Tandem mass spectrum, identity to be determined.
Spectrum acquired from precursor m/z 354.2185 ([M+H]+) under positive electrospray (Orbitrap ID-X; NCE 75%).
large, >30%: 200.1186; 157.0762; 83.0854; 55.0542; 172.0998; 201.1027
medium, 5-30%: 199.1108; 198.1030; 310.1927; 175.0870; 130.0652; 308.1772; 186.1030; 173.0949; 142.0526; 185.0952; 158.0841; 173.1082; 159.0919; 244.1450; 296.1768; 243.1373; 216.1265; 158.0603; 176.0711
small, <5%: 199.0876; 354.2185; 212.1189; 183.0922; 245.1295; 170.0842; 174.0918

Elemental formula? C21H27N3O2. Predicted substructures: amide, aniline nitrogen, benzene ring, pyridine, morpholine. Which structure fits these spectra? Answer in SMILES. Cc1cc(N2CCOCC2)nc2ccc(NC(=O)C3CCCCC3)cc12.
